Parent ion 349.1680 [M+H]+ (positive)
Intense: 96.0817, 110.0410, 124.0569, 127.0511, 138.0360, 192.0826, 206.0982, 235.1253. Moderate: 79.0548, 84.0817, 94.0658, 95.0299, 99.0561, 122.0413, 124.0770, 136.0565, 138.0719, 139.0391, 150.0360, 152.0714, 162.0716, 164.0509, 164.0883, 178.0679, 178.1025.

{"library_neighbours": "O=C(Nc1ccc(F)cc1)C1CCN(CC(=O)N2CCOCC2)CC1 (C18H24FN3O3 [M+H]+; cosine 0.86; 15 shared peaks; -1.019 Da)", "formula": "C17H21FN4O3", "smiles": "C(=O)(CN1CCC(C(=O)Nc2ccc(F)cc2)CC1)N1CCNC1=O", "instrument": "Bruker timsTOF Pro 2", "collision_energy": "60 eV", "ccs": "187.9"}
